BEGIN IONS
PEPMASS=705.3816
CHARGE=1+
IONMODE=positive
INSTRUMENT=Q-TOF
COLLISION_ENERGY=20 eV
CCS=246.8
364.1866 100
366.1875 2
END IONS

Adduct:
[2M+Na]+
Formula:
C17H23N7O
Top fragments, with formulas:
364.1866 C17H23N7NaO+
Deduced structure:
O=C(CCNc1ncccn1)N1CCC(c2nnc3n2CCC3)CC1
